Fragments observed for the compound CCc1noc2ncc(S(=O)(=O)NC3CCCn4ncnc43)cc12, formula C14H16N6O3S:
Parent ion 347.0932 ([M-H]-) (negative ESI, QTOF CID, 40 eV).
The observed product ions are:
118.018 100
181.979 36
147.056 17
226.029 9
120.045 8
211.018 7
68.026 4
135.068 4
145.041 3
106.016 3
134.036 2
93.022 2
